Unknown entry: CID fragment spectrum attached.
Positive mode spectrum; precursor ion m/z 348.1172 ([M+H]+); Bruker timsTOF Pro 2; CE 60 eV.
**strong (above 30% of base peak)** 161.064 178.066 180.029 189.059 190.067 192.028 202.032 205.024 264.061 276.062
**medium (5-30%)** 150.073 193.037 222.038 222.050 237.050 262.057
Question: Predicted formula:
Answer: C17H18FN3O2S
Question: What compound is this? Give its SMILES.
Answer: O=C1CCc2cc(-c3csc(NCC4CCCO4)n3)c(F)cc2N1
